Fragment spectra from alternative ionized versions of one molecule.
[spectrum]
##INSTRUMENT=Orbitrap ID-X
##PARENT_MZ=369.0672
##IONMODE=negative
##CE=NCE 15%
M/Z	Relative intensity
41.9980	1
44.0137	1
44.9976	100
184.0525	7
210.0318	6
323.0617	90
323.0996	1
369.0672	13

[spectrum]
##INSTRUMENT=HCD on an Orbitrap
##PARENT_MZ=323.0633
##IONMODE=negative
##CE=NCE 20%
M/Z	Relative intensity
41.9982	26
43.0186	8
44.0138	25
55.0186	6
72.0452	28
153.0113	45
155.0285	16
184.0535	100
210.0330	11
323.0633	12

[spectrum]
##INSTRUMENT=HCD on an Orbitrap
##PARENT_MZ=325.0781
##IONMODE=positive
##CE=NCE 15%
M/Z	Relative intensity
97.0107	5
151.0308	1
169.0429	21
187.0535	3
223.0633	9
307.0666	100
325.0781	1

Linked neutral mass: 324.0690 from 369.0672 as [M+HCOO]-; 324.0706 from 323.0633 as [M-H]-; 324.0708 from 325.0781 as [M+H]+
formula: C15H17ClN2O2S
fragments: from the [M+HCOO]- precursor, 323.0617 C15H16ClN2O2S-, 210.0318 C10H9ClNO2-
smiles: O=C(NCCC(O)c1cccc(Cl)c1)NCc1cccs1
name: 1-(3-(3-chlorophenyl)-3-hydroxypropyl)-3-(thiophen-2-ylmethyl)urea
